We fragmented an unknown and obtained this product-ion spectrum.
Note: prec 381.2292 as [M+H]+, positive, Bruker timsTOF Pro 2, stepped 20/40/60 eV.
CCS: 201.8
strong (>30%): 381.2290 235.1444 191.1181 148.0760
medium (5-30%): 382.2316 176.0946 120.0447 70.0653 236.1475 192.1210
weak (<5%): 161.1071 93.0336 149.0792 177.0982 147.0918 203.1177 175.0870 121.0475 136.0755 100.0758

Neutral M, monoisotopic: 380.2212. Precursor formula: C22H29N4O2+. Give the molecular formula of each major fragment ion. 235.1444 C13H19N2O2+; 191.1181 C11H15N2O+; 148.0760 C9H10NO+. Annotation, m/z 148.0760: C9H10NO+. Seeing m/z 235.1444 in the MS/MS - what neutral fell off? C9H10N2. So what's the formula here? C22H28N4O2. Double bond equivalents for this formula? 11. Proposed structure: Cc1cc2ncn(CC(O)CN3CCN(c4cccc(O)c4)CC3)c2cc1C.
